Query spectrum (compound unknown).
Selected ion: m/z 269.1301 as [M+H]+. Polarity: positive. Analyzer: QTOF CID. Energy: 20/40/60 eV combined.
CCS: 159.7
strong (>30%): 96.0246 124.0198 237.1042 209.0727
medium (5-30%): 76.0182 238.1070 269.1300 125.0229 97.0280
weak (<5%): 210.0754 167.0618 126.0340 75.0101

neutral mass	268.1223
fragments	237.1042 C12H14FN2O2+, 124.0198 C6H3FNO+, 96.0246 C5H3FN+
formula	C13H17FN2O3
smiles	COCCC1COCCN1C(=O)c1cncc(F)c1
